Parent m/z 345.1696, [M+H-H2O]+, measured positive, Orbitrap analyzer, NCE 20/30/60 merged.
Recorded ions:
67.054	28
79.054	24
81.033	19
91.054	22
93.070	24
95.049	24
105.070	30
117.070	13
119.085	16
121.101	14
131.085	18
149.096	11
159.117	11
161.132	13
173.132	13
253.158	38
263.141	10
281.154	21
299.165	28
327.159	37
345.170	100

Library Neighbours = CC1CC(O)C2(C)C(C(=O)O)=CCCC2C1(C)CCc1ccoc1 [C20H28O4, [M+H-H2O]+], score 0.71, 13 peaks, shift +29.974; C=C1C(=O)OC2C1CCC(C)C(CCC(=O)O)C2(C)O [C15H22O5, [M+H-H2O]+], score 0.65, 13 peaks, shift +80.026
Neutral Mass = 362.1729
Formula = C20H26O6
Precursor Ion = C20H25O5+
Fragments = 327.159 C20H23O4+, 299.165 C19H23O3+, 253.158 C18H21O+, 105.070 C8H9+, 67.054 C5H7+
Np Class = Terpenoids > Diterpenoids > Colensane and Clerodane diterpenoids
Groups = lactone; alcohol; furan
Smiles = C1(O)OCC23C(O)CC(C)C4(CC(c5ccoc5)OC4=O)C2CCCC13
Name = Teukotschyn
Reported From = Teucrium kotschyanum, Teucrium resupinatum, among others
